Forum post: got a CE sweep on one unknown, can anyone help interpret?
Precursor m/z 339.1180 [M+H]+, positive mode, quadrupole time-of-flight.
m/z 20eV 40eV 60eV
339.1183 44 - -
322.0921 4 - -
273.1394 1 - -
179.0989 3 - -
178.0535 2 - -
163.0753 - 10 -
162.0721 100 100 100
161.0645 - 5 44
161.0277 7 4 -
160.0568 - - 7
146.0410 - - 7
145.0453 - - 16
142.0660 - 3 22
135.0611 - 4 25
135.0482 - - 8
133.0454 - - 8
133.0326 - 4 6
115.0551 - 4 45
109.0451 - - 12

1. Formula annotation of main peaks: 162.0721 C10H9FN+; 145.0453 C10H6F+; 109.0451 C7H6F+
2. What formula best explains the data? C16H19FN2O3S
3. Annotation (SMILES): C1CC(CC(=O)NCCc2c[nH]c3cc(F)ccc23)CS1(=O)=O
4. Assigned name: 2-(1,1-dioxo-1lambda6-thiolan-3-yl)-N-[2-(6-fluoro-1H-indol-3-yl)ethyl]acetamide
